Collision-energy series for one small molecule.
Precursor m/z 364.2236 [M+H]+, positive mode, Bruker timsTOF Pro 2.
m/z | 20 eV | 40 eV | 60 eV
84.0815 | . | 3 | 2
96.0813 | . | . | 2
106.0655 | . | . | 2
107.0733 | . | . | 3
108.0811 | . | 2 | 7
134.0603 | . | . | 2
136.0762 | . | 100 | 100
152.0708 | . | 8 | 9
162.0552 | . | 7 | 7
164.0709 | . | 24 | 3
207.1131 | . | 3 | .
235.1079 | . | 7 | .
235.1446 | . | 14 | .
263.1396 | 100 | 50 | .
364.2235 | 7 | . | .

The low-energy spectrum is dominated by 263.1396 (C14H19N2O3+), the high-energy spectrum by 136.0762 (C8H10NO+).
Q: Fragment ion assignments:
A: 263.1396 C14H19N2O3+; 235.1446 C13H19N2O2+; 164.0709 C9H10NO2+; 136.0762 C8H10NO+
Q: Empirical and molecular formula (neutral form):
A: C19H29N3O4
Q: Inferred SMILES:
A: c1(C)cn(C)c(CC(=O)N2CCC(C)(O)C2)c1C(=O)N1CCC(C)(O)C1
